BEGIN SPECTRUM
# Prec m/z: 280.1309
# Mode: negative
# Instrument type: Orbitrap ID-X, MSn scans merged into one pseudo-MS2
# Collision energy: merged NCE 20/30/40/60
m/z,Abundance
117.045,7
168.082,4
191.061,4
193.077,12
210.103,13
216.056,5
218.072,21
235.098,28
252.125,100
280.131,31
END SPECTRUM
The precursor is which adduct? [M-H]-
Monoisotopic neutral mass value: 281.1389
Determine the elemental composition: C14H15N7
Key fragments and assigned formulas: 252.125 C14H14N5-; 235.098 C14H11N4-; 117.045 C7H5N2-
How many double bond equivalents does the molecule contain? 11
Chemical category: Benzenoids > Benzene and substituted derivatives > Phenylhydrazines
Detected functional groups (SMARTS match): aniline nitrogen; benzene ring
SMILES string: N=C(N)c1ccc(N=NNc2ccc(C(=N)N)cc2)cc1
Identify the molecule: Diminazene
